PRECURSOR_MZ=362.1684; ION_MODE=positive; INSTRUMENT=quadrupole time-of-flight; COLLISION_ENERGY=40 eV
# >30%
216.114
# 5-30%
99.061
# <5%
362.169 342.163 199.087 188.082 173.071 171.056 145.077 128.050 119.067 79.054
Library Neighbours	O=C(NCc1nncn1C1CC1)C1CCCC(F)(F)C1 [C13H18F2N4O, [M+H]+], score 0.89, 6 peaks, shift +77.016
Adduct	[M+H]+
Candidate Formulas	C19H21F2N3O2 (+2.6 ppm), C10H27N5O7S (-5.5 ppm), C16H25F2N3O2S (-6.7 ppm); 67 CHNOPSFCl formulas within 10 ppm
Formula	C19H21F2N3O2
Fragments	342.163 C19H21FN3O2+, 199.087 C12H11N2O+, 99.061 C6H8F+
Neutral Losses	FH (hydrogen fluoride) to 342.163
Groups	amide; benzene ring; pyridine
Smiles	CCNC(=O)c1cc(NC(=O)C2CCC(F)(F)CC2)nc2ccccc12
